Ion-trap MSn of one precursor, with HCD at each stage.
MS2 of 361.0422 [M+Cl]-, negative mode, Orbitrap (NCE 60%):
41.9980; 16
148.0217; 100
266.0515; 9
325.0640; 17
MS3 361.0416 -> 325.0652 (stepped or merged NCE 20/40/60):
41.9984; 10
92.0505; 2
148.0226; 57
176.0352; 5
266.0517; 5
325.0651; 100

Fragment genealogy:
C17H14ClN2O3S- -(ClH)-> C17H13N2O3S-
Formula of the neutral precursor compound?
C17H14N2O3S
Best-matching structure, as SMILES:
COC(=O)c1ccc(NC(=O)c2ccc3nc(C)sc3c2)cc1
